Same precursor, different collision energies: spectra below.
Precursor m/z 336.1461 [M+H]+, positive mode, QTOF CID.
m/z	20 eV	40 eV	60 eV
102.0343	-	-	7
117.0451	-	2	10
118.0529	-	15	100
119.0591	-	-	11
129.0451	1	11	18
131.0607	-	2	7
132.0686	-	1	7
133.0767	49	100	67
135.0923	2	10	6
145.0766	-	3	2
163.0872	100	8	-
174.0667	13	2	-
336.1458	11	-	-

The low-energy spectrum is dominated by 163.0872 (C9H11N2O+), the high-energy spectrum by 118.0529 (C7H6N2+).
Top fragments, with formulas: 174.0667 C9H8N3O+, 163.0872 C9H11N2O+, 135.0923 C8H11N2+, 133.0767 C8H9N2+, 129.0451 C8H5N2+, 118.0529 C7H6N2+
Elemental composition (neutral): C18H17N5O2
SMILES: O=C(NC1(c2ncccn2)CCOCC1)c1cnc2ccccc2n1
Structure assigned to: N-[4-(pyrimidin-2-yl)oxan-4-yl]quinoxaline-2-carboxamide
